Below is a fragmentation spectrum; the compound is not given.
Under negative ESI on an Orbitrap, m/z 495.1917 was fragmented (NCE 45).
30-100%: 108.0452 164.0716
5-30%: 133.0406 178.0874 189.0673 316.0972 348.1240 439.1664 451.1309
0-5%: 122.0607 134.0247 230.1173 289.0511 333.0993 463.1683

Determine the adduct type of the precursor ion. [M-H]-
Top-ranked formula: C25H29ClN6O3
Can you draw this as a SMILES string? CCC(=O)Nc1cccc(Oc2nc(Nc3ccc(N4CCN(C)CC4)cc3OC)ncc2Cl)c1
